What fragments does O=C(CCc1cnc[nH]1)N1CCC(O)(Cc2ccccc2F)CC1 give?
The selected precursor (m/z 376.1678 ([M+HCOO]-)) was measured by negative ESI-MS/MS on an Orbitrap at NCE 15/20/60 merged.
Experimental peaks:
> 30 % | 330.162 [C18H21FN3O2-], 220.108 [C11H14N3O2-], 138.067 [C6H8N3O-], 44.998
5–30 % | 310.156 [C18H20N3O2-], 121.040 [C6H5N2O-], 120.056 [C6H6N3-], 109.045 [C7H6F-]
